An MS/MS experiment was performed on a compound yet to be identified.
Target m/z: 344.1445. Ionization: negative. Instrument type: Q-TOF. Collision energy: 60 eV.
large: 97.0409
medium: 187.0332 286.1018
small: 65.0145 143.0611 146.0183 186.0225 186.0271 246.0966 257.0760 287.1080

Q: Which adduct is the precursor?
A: [M-H]-
Q: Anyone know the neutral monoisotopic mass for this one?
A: 345.1511
Q: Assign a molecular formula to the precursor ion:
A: C18H22N3O2S-
Q: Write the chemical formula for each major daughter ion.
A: 286.1018 C15H16N3OS-, 187.0332 C10H7N2S-, 186.0271 C10H6N2S-
Q: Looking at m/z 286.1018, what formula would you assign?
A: C15H16N3OS-
Q: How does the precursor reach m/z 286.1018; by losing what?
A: C3H6O
Q: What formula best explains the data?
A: C18H23N3O2S
Q: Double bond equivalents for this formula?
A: 9
Q: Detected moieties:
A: amide, benzene ring, thiazole
Q: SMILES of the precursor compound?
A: CCC(=O)Nc1nc(-c2ccc(CCC(C)NC(C)=O)cc2)cs1
